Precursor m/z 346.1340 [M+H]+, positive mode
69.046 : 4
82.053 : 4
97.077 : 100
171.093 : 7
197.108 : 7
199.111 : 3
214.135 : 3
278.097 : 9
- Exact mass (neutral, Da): 345.1259
- Formula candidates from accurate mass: C24H15N3 (+0.4 ppm), C16H19N5O2S (+2.3 ppm), C12H24FNO7S (+2.8 ppm); 67 CHNOPSFCl formulas within 10 ppm
- What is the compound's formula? C16H19N5O2S
- Rings/DBs: 10
- Putative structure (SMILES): Cc1cccc(S(=O)(=O)N2CCN(C)C(c3ncc[nH]3)C2)c1C#N
- MS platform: Bruker timsTOF Pro 2
- CE: 40 eV
- CCS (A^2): 174.3
